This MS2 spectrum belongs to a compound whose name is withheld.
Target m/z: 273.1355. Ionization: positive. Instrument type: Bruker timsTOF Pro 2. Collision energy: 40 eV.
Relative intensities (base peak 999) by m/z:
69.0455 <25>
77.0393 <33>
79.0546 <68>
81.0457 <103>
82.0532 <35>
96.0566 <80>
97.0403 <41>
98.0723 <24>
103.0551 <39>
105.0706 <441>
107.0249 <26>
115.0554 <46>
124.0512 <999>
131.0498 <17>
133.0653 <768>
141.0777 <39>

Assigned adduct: [M+H]+. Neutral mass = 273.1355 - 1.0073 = 272.1282 Da.
Entry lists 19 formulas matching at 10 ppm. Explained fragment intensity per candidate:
C11H17FN4O3 -0.9 ppm, 98%
C12H21N2O3P -2.8 ppm, 57%
C14H16N4O2 +3.3 ppm, 100%
C9H17ClN8 +6.4 ppm, 60%
C11H20N4O2S -9.1 ppm, 98%
Coverage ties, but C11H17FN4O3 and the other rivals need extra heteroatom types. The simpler C14H16N4O2 is right (+3.3 ppm; RDBE 9).
Consistent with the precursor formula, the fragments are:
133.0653 C9H9O+, loss of C5H8N4O
124.0512 C5H6N3O+, loss of C9H11NO
115.0554 C9H7+, loss of C5H10N4O2
105.0706 C8H9+, loss of C6H8N4O2
96.0566 C4H6N3+, loss of C10H11NO2
81.0457 C4H5N2+, loss of C10H12N2O2
79.0546 C6H7+, loss of C8H10N4O2
Verdict: C1(NC(=O)Nc2cnn(C)c2)CCc2c(O)cccc21 (formula C14H16N4O2).
